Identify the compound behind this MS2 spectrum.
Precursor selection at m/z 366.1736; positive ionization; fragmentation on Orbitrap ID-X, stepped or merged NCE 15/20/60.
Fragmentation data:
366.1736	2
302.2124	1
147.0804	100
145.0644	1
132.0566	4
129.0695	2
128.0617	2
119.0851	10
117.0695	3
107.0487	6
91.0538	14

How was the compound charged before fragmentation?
[M+H]+
MolecularFormula:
C19H27NO4S
SMILES:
CCOC1CC2(CCN(S(=O)(=O)CCc3ccc4c(c3)CCO4)C2)C1
